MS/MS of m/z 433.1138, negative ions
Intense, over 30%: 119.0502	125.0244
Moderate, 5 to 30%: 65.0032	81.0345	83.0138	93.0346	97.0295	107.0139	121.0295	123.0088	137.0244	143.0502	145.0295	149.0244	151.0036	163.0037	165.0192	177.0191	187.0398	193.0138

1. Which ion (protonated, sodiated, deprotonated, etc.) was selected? [M-H]-
2. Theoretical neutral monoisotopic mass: 434.1213
3. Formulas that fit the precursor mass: C15H26ClF6O3P (-0.3 ppm), C21H22O10 (-0.5 ppm), C11H19F4N8O4P (+1.8 ppm); 133 CHNOPSFCl formulas within 5 ppm
4. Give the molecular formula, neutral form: C21H22O10
5. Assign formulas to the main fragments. 151.0036 C7H3O4-, 125.0244 C6H5O3-, 119.0502 C8H7O-
6. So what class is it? Flavonoids / Flavonoid glycosides
7. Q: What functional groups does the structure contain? ketone, phenol, alcohol, benzene ring
8. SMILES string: O=C1CC(c2ccc(O)cc2)Oc2cc(O)c(C3OC(CO)C(O)C(O)C3O)c(O)c21
9. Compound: Naringenin-6-C-glucoside
10. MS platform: Orbitrap ID-X
11. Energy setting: NCE 60%
